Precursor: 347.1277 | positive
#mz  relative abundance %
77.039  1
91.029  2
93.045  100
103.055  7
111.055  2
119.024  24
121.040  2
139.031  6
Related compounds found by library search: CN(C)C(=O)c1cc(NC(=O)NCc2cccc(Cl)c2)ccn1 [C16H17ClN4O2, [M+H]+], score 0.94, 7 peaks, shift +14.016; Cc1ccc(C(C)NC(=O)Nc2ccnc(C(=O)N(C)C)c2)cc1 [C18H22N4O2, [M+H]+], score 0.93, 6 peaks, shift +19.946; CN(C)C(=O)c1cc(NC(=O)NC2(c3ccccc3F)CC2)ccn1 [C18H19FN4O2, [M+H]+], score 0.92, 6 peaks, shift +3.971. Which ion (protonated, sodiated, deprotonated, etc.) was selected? [M+H]+. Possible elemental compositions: C11H23FN2O7S (-1.7 ppm), C17H19ClN4O2 (+2.2 ppm), C12H27O7PS (-3.1 ppm); 87 CHNOPSFCl formulas within 10 ppm. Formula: C17H19ClN4O2. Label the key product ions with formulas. 139.031 C8H8Cl+; 119.024 C6H3N2O+; 103.055 C8H7+; 93.045 C5H5N2+. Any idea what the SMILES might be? CC(NC(=O)Nc1ccnc(C(=O)N(C)C)c1)c1ccc(Cl)cc1. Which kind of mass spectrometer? Bruker timsTOF Pro 2. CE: 60 eV. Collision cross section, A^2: 184.9.
